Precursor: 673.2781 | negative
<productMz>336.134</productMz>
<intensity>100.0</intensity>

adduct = [2M-H]-
formula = C19H19N3O3
precursor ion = C38H37N6O6-
instrument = Bruker timsTOF Pro 2
collision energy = 20 eV
ccs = 251.5
